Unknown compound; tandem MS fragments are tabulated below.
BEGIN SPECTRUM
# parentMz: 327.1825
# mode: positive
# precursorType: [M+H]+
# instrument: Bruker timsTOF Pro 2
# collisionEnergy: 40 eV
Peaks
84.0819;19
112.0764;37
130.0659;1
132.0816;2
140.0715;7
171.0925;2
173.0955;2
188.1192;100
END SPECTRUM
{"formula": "C18H22N4O2", "smiles": "Cc1ccccc1-c1cc(NC(=O)CN2CCCCC2=O)n(C)n1"}
